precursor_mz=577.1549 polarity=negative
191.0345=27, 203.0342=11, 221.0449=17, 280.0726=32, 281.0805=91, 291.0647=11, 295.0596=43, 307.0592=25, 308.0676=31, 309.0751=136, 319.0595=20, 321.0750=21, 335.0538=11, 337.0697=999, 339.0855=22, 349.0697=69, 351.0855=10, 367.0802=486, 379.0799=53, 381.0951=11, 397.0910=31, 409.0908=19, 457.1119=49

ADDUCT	[M-H]-
FORMULA	C27H30O14
RDBE	13
CLASS	Flavonoids / Flavonoid glycosides
NP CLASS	Shikimates and Phenylpropanoids > Flavonoids
SMILES	O=c1cc(-c2ccccc2)oc2c(C3OC(CO)C(O)C(O)C3O)c(O)c(C3OC(CO)C(O)C(O)C3O)c(O)c12
NAME	chrisin-6,8-C-glycoside
REPORTED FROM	Passiflora quadrangularis, Lychnophora ericoides
INSTRUMENT	Orbitrap ID-X
COLLISION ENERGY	45% (normalized)
